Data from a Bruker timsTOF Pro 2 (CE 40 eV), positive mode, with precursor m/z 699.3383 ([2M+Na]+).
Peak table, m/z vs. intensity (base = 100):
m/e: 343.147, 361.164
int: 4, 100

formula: C19H22N4O2
precursor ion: C38H44N8NaO4+
fragments: 361.164 C19H22N4NaO2+
